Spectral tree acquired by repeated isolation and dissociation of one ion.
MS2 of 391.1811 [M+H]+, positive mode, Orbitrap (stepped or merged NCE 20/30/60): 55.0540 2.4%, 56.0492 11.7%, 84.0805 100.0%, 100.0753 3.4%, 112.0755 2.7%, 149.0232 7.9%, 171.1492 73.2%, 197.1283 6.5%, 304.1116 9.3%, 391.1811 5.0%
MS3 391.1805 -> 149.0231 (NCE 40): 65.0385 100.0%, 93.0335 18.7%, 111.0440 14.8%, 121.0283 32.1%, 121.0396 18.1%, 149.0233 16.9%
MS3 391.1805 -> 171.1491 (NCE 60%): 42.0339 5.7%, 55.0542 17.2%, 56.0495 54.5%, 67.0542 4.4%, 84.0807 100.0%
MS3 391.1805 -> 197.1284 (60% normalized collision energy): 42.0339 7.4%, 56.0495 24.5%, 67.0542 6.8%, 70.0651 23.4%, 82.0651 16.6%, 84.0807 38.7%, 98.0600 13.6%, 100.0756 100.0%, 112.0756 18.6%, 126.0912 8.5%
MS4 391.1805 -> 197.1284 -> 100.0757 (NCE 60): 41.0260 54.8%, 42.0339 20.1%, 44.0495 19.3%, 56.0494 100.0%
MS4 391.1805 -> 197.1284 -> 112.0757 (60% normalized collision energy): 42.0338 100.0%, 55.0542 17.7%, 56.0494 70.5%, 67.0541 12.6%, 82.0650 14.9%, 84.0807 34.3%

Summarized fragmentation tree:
C19H27N4O3S+ -(C10H8N2O2S)-> C9H19N2O+
C19H27N4O3S+ -(C9H10N2OS)-> C10H17N2O2+ -(C5H7NO)-> C5H10NO+
C19H27N4O3S+ -(C9H10N2OS)-> C10H17N2O2+ -(C4H7NO)-> C6H10NO+
1. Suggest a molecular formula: C19H26N4O3S
2. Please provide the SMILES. COc1cc2nc(C)sc2cc1NC(=O)N1CCCC1CN1CCOCC1
